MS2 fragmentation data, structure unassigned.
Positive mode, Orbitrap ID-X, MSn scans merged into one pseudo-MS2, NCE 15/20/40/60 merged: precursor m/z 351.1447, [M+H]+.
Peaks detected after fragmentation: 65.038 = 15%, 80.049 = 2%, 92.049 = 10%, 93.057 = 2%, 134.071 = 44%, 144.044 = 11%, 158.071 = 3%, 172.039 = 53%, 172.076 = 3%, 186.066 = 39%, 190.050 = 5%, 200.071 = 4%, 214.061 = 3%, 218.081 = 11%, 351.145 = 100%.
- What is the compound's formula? C19H18N4O3
- Tentative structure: CCOc1ccccc1NC(=O)C1CC(=O)n2c(nc3ccccc32)N1
